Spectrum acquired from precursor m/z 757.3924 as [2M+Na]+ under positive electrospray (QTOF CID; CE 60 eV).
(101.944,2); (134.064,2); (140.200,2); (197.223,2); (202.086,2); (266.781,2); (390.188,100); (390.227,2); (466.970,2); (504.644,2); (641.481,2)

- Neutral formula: C20H25N5O2
- Which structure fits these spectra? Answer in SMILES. O=C(c1cccn1C1CC1)N1CCOC(c2ccnc(N3CCCC3)n2)C1
